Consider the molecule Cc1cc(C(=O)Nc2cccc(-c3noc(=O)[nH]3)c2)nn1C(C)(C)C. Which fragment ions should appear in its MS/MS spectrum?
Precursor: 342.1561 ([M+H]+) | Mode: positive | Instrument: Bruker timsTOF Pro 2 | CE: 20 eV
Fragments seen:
109.0403 (100%) / 165.1030 (8%) / 242.1047 (3%) / 286.0943 (32%)
Ion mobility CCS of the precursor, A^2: 190.8
